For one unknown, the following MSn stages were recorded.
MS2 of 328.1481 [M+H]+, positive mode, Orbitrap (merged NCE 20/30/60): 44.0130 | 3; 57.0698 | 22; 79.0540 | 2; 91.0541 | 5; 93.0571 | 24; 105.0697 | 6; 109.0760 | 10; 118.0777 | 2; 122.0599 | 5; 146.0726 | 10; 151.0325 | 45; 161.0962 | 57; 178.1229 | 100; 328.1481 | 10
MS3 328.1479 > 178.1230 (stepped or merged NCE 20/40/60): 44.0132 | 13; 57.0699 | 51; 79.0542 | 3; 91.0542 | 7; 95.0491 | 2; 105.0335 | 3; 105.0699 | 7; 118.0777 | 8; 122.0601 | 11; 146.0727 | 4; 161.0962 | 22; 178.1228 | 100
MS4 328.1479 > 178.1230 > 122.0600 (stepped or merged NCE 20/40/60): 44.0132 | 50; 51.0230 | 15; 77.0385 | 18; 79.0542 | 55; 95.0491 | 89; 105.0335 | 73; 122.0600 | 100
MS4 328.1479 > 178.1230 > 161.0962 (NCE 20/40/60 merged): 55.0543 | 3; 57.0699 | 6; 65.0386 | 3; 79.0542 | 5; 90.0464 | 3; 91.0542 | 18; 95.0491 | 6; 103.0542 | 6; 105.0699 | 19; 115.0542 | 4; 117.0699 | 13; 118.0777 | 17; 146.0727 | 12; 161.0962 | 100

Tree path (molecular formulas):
C18H22N3OS+ -(C7H6N2S)-> C11H16NO+ -(C4H8)-> C7H8NO+
C18H22N3OS+ -(C7H6N2S)-> C11H16NO+ -(H3N)-> C11H13O+
Formula: C18H21N3OS
Smiles: CC(C)(C)c1ccc(C(=O)NC(=S)Nc2ccc(N)cc2)cc1
Name: Tenovin-3
